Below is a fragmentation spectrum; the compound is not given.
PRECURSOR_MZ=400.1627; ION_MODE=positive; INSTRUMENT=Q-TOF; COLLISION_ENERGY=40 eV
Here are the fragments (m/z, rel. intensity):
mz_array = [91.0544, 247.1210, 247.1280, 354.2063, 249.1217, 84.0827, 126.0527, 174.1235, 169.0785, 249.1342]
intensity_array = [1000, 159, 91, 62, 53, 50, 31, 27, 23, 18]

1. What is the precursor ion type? [M+Na]+
2. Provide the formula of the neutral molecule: C22H23N3O3
3. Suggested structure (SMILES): O=C(O)C1(CNCc2cn(Cc3ccccc3)nc2-c2ccccc2)COC1
